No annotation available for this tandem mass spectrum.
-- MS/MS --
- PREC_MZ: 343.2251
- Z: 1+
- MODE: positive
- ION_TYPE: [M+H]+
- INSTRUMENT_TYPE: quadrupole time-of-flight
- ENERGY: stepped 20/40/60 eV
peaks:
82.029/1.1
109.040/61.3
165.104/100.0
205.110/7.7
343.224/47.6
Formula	C18H26N6O
Smiles	CCCCn1ncc(C(=O)N2CCCC(c3ccnc(N)n3)C2)c1C
Name	4-[1-(1-butyl-5-methyl-1H-pyrazole-4-carbonyl)piperidin-3-yl]pyrimidin-2-amine
